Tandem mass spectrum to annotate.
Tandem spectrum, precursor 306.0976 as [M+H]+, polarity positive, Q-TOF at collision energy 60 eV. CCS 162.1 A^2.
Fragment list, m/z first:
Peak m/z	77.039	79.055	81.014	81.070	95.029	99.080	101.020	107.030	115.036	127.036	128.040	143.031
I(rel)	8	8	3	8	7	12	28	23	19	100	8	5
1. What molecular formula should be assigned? C13H17F2NO3S
2. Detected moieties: sulfonamide; benzene ring; aryl fluoride
3. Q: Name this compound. 2,5-difluoro-4-methyl-N-[(oxan-4-yl)methyl]benzene-1-sulfonamide
4. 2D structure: Cc1cc(F)c(S(=O)(=O)NCC2CCOCC2)cc1F
